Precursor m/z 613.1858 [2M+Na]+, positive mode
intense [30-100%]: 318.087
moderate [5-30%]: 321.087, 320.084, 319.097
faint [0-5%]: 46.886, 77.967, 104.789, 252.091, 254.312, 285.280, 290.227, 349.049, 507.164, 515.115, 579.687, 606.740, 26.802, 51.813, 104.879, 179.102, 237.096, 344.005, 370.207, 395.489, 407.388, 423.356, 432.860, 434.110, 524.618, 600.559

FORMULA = C15H18ClNO3
PRECURSOR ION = C30H36Cl2N2NaO6+
INSTRUMENT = Bruker timsTOF Pro 2
COLLISION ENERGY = 40 eV
CCS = 225.5
